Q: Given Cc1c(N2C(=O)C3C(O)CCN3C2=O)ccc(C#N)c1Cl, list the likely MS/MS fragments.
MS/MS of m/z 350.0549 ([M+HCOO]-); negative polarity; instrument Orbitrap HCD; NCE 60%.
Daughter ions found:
strong (>30%): 41.998 44.998
medium (5-30%): 66.035 165.022 191.001
weak (<5%): 51.024 129.046 156.056 175.007 248.022 286.038
